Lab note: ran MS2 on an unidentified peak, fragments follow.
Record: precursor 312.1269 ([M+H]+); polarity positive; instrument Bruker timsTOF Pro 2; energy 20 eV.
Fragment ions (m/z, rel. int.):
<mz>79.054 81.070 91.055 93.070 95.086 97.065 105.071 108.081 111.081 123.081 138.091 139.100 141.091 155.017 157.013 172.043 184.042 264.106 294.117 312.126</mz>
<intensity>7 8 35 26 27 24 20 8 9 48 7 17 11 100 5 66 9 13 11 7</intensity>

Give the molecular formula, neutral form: C15H21NO4S
Connectivity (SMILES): Cc1cccc(S(=O)(=O)NC2CC(O)C23CCOCC3)c1
Record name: N-[(1R,3R)-3-hydroxy-7-oxaspiro[3.5]nonan-1-yl]-3-methylbenzene-1-sulfonamide
